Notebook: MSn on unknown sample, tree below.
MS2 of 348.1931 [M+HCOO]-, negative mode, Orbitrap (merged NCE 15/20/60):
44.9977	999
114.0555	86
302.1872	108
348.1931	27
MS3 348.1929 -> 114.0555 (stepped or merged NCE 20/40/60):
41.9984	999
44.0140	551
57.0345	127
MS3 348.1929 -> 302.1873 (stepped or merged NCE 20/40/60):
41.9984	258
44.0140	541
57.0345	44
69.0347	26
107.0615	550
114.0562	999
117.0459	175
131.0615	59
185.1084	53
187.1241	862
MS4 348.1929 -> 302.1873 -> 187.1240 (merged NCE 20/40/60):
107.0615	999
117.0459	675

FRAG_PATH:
C18H26N3O4- -(C13H18N2O2)-> C5H8NO2-
C18H26N3O4- -(CH2O2)-> C17H24N3O2- -(C5H9NO2)-> C12H15N2-
- What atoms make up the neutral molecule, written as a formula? C17H25N3O2
- Proposed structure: CC(O)CCNC(=O)Nc1ccccc1N1CC2CCC1C2
